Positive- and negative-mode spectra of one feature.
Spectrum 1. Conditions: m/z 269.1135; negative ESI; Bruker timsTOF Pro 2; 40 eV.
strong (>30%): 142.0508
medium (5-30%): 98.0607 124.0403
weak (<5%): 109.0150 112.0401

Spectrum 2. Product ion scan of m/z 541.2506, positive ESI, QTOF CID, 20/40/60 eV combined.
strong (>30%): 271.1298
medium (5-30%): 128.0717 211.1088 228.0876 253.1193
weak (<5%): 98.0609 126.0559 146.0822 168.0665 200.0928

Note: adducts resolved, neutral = 270.1208 from 269.1135 as [M-H]-, 270.1217 from 541.2506 as [2M+H]+.
1. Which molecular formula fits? C12H18N2O5
2. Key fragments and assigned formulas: from the [M-H]- precursor, 142.0508 C6H8NO3-; 124.0403 C6H6NO2-; 112.0401 C5H6NO2-; 98.0607 C5H8NO-
3. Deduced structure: CN1CC(C(=O)N2CCOC(CC(=O)O)C2)CC1=O
